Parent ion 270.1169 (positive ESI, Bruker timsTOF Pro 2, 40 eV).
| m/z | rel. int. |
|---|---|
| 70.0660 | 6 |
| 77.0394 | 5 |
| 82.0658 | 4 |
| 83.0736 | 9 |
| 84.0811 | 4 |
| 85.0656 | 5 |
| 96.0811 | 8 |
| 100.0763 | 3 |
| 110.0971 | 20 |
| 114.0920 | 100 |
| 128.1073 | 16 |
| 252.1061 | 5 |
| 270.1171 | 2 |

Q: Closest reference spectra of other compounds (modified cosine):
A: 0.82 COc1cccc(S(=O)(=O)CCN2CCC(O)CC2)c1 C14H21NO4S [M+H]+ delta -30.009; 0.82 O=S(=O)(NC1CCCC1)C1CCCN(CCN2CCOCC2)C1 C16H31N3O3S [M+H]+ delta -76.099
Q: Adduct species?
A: [M+H]+
Q: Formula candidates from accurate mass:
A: C13H17ClFN3 (+0.4 ppm), C11H13F2N5O (+3.0 ppm), C13H19NO3S (+3.9 ppm), C7H20N5O2PS (+7.8 ppm); 17 CHNOPSFCl formulas within 10 ppm
Q: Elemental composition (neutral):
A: C13H19NO3S
Q: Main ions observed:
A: 128.1073 C7H14NO+, 114.0920 C6H12NO+, 110.0971 C7H12N+
Q: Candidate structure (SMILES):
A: O=S(=O)(CCN1CCCC1CO)c1ccccc1
